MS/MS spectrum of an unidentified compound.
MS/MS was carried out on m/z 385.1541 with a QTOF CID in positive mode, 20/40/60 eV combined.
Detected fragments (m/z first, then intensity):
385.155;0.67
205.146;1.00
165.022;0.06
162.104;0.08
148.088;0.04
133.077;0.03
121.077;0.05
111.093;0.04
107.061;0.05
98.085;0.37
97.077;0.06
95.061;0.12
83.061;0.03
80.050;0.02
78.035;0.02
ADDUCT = [M+H]+
FORMULA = C19H21ClN6O
NAME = 4-[(4-{[3-(4-chlorophenyl)-1,2,4-oxadiazol-5-yl]methyl}piperazin-1-yl)methyl]pyridin-2-amine
SMILES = c1(Cl)ccc(-c2noc(CN3CCN(Cc4ccnc(N)c4)CC3)n2)cc1
